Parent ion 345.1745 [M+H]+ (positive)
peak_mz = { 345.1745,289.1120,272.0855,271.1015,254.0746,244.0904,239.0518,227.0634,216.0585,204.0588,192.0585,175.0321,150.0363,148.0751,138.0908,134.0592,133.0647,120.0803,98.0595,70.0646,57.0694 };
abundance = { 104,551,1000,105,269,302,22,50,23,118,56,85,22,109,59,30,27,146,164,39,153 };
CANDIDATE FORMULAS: C18H24N4OS (+0.4 ppm), C10H26ClFN8S (-0.4 ppm), C14H27ClF2N2O3 (-1.8 ppm), C15H25FN4O2S (-2.9 ppm), C12H27Cl2FN6 (+4.1 ppm); 29 CHNOPSFCl formulas within 5 ppm
FORMULA: C18H24N4OS
FRAGMENTS: 289.1120 C14H17N4OS+; 272.0855 C14H14N3OS+; 244.0904 C13H14N3S+
SMILES: CC(C)(C)NC(=O)C1CCN(c2ncnc3sc4c(c23)CCC4)C1
INSTRUMENT: Orbitrap ID-X
COLLISION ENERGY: 60% (normalized)
